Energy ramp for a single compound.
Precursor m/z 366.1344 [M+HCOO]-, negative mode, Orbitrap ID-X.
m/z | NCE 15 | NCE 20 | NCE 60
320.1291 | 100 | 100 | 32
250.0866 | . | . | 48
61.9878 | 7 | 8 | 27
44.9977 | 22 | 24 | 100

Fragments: 320.1291 C20H18NO3-, 250.0866 C16H12NO2-
Formula: C20H19NO3
Class: Organooxygen compounds
Smiles: Cc1c(C(=O)c2ccccc2)oc2cc(NC(=O)C(C)C)ccc12
